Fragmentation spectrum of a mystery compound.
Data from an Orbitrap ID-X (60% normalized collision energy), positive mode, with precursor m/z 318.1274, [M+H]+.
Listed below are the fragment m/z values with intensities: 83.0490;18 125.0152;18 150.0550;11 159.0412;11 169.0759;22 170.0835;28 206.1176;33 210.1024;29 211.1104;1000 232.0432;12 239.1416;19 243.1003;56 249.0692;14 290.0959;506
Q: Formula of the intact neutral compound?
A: C16H19N3O2S
Q: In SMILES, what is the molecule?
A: Cc1nc(Nc2ccc(S(C)(=O)=O)cc2)cc(C2CCC2)n1
